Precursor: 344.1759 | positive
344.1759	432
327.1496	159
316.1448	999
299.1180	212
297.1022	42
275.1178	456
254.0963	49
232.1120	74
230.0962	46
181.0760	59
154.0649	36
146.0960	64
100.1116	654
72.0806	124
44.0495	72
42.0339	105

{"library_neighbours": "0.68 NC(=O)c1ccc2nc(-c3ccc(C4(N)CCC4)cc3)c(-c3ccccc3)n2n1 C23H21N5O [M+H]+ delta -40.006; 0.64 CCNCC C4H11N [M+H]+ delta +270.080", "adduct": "[M+H]+", "neutral_mass": "343.1685", "candidate_formulas": "C22H21N3O (+0.5 ppm), C9H20F3N9O2 (-1.7 ppm), C12H30N3O4PS (-2.4 ppm), C19H22FN3O2 (-2.9 ppm), C21H26ClNO (-4.9 ppm); 25 CHNOPSFCl formulas within 5 ppm", "formula": "C22H21N3O", "fragments": "316.1448 C20H18N3O+; 299.1180 C20H15N2O+; 275.1178 C18H15N2O+", "neutral_losses": "C2H4 (ethylene) to 316.1448", "smiles": "NC(=O)c1cnc(-c2ccc(C3(N)CCC3)cc2)c(-c2ccccc2)c1", "name": "AZD-26", "instrument": "Orbitrap ID-X", "collision_energy": "NCE 20/30/60 merged"}
